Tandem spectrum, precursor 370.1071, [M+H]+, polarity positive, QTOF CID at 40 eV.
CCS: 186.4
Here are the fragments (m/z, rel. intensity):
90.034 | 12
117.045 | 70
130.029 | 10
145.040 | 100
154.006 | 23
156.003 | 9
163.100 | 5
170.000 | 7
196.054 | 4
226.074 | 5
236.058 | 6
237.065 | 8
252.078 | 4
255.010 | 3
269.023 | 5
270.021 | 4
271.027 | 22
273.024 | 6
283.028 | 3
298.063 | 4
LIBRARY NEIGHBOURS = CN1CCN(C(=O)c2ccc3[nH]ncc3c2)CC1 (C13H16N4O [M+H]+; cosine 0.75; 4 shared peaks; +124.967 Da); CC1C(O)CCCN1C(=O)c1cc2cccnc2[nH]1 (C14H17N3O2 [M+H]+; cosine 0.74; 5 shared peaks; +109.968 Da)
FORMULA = C18H16ClN5O2
FRAGMENTS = 196.054 C10H11ClNO+, 170.000 C7H5ClNO2+, 154.006 C7H5ClNO+, 130.029 C8H4NO+, 90.034 C6H4N+
SMILES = CCC1CN(C(=O)c2cccc(-n3cnnn3)c2)c2cccc(Cl)c2O1
